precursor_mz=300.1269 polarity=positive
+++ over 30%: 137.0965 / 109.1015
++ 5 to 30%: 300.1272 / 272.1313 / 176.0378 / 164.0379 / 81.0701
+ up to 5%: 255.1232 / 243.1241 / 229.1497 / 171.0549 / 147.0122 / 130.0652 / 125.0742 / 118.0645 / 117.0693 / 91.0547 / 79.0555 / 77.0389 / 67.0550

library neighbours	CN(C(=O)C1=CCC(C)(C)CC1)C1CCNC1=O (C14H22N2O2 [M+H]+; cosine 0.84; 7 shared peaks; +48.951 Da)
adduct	[M+H-H2O]+
formula	C14H23NO5S
fragments	272.1313 C13H22NO3S+; 176.0378 C6H10NO3S+; 164.0379 C5H10NO3S+; 147.0122 C5H7O3S+; 137.0965 C9H13O+; 109.1015 C8H13+; 81.0701 C6H9+
neutral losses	CO (carbon monoxide) to 272.1313
groups	carboxylic acid; amide; sulfone
smiles	C1CCCCC1C(CNC(=O)C1CCCS1(=O)=O)C(=O)O
instrument	Bruker timsTOF Pro 2
collision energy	stepped 20/40/60 eV
ccs	171.5
